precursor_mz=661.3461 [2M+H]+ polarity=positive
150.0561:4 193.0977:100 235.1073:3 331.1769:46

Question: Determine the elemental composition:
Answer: C17H22N4O3
Question: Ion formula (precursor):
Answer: C34H45N8O6+
Question: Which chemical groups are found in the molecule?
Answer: amide, methoxy, pyridine, morpholine, pyrazole
Question: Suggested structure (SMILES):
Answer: COc1cc(C)cnc1C(=O)N1CCOCC1c1c(C)n[nH]c1C
Question: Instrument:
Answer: Bruker timsTOF Pro 2
Question: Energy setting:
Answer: 40 eV
Question: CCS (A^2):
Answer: 253.2
